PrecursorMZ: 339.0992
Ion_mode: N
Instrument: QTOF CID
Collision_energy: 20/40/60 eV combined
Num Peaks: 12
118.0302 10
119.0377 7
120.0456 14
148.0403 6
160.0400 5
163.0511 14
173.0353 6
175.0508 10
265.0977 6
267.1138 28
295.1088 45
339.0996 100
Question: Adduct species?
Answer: [M-H]-
Question: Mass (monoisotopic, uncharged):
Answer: 340.1059
Question: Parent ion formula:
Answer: C18H15N2O5-
Question: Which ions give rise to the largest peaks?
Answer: 295.1088 C17H15N2O3-; 267.1138 C16H15N2O2-; 175.0508 C9H7N2O2-; 163.0511 C8H7N2O2-; 148.0403 C8H6NO2-; 120.0456 C7H6NO-; 119.0377 C7H5NO-; 118.0302 C7H4NO-
Question: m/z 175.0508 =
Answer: C9H7N2O2-
Question: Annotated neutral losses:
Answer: CO2 (carbon dioxide) to 295.1088
Question: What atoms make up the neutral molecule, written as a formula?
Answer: C18H16N2O5
Question: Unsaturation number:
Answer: 12
Question: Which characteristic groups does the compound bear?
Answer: carboxylic acid, amide, lactam, benzene ring
Question: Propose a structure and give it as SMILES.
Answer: O=C1COc2ccc(C(=O)NCCc3cccc(C(=O)O)c3)cc2N1
